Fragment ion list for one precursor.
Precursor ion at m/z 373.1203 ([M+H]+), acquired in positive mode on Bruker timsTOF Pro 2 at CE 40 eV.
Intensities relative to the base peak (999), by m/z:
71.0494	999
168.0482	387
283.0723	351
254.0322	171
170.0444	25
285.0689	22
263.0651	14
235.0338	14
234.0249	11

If [M+H]+ is correct, the neutral compound is 373.1203 - 1.0073 = 372.1130 Da.
Taking C17H19F3N2O2S from the 127 candidates at 10 ppm (+2.9 ppm error, RDBE 8).
Which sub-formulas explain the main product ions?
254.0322 C11H8F2N2OS+, loss of C6H12FO
168.0482 C8H10NOS+, loss of C9H10F3NO
71.0494 C4H7O+, loss of C13H13F3N2OS
Rough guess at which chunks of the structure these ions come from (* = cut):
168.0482 *Cc1csc(C2CCCO2)n1
71.0494 *C1CCCO1
What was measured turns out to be CCOc1ccc(C(F)(F)F)cc1NCc1csc(C2CCCO2)n1, i.e. C17H19F3N2O2S.
Mirror-image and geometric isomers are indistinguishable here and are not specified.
